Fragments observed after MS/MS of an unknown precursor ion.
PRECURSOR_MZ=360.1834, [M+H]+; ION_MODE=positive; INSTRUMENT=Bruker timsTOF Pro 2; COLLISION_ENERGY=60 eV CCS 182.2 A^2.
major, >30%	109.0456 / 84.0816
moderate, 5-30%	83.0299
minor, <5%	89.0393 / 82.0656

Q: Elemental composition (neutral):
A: C18H22FN5O2
Q: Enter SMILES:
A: CC(=O)N1CCC(C)(C(=O)Nc2nnn(Cc3ccccc3F)c2C)C1
